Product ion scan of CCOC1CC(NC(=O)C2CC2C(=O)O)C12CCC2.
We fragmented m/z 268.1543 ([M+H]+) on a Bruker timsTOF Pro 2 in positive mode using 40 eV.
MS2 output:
m/z	I	label
93.070	999	C7H9+
113.024	867	C5H5O3+
91.055	755	C7H7+
110.097	749	C7H12N+
77.039	633	C6H5+
82.066	310	C5H8N+
67.055	304	C5H7+
69.058	113	C4H7N+
112.040	100	C5H6NO2+
67.042	82	C4H5N+
158.096	68	C11H12N+
96.046	56	C5H6NO+
81.070	53	C6H9+
135.042	53
84.045	51	C4H6NO+
80.051	50	C5H6N+
143.074	49	C10H9N+
108.044	46	C6H6NO+
94.030	44	C5H4NO+
CCS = 163.3
